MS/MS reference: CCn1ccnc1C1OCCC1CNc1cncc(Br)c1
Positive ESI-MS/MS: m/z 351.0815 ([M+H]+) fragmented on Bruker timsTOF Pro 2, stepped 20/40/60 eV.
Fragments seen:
n,M/Z,Int.,ion
1,82.0534,31,C4H6N2+
2,106.0530,42,C6H6N2+
3,107.0609,25,C6H7N2+
4,108.0685,34,C6H8N2+
5,109.0767,35,C6H9N2+
6,121.0764,229,C7H9N2+
7,134.0835,24,C8H10N2+
8,135.0920,40,C8H11N2+
9,136.0997,91,C8H12N2+
10,137.1078,194,C8H13N2+
11,149.1077,115,C9H13N2+
12,155.9450,105,C5H3BrN+
13,167.1184,999,C9H15N2O+
14,184.9715,275,C6H6BrN2+
15,351.0819,401,C15H20BrN4O+
Ion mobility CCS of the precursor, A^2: 174.0
